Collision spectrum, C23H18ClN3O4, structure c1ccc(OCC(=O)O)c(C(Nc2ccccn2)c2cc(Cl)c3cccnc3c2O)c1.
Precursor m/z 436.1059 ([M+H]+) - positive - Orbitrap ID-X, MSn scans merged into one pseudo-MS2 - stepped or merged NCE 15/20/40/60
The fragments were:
large, above 30% of base peak at m/z 95.0603 [C5H7N2+] 266.0369 [C16H9ClNO+] 267.0448 342.0527 [C18H13ClNO4+].
medium, 5-30% at m/z 51.0229 96.0444 192.0213 [C10H7ClNO+] 203.0730 208.0163 218.0008 236.0111 238.0420 [C15H9ClN+].
